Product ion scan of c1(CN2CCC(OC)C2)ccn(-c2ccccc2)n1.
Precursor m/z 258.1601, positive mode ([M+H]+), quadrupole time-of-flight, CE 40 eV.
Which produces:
strong (>30%): 157.0767 [C10H9N2+]
medium (5-30%): 77.0389 [C6H5+] 116.0499 117.0577 130.0657
weak (<5%): 103.0548 104.0499 128.0518 [C9H6N+] 156.0683 [C10H8N2+]
CCS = 161.9
